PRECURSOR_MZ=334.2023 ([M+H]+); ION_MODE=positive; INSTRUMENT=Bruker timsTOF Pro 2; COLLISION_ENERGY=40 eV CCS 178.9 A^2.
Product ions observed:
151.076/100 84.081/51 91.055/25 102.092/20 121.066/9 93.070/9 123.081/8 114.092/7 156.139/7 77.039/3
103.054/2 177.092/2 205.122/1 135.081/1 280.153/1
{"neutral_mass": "333.1940", "precursor_ion": "C19H28NO4+", "fragments": "151.076 C9H11O2+; 91.055 C7H7+; 84.081 C5H10N+", "diagnostic_ions": "91.055 = benzyl/tropylium; 84.081 = tetrahydropyridinium (piperidine type); 77.039 = phenyl", "formula": "C19H27NO4", "rdbe": "7", "groups": "amide, methoxy, benzene ring, piperidine", "smiles": "COc1cccc(OC)c1CC(=O)N1CCCC(OCC2CC2)C1", "name": "1-[3-(cyclopropylmethoxy)piperidin-1-yl]-2-(2,6-dimethoxyphenyl)ethan-1-one"}
